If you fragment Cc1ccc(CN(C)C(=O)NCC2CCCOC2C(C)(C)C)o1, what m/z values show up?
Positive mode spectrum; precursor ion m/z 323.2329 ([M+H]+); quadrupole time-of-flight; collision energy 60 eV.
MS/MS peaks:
67.0548 (3) (C5H7+)
79.0547 (4) (C6H7+)
81.0700 (6) (C6H9+)
85.0657 (2) (C5H9O+)
93.0700 (3) (C7H9+)
95.0499 (100) (C6H7O+)
95.0861 (5) (C7H11+)
156.1391 (4) (C9H18NO+)
Collision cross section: 176.5
